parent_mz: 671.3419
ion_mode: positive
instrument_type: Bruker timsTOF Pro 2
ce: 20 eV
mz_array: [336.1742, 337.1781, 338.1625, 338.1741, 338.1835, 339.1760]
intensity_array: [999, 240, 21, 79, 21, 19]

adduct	[2M+H]+
formula	C17H25N3O2S
fragments	336.1742 C17H26N3O2S+
